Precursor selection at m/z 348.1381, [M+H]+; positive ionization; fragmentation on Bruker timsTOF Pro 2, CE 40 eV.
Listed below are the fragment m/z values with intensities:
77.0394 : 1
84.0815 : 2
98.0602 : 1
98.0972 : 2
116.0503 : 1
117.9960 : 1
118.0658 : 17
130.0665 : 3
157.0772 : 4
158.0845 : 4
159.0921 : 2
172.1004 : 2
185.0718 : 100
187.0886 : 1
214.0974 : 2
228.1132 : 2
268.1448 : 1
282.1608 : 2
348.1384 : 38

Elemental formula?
C17H21N3O3S
Enter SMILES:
Cc1c(C(=O)N2CCS(=O)(=O)C(C)(C)C2)cnn1-c1ccccc1
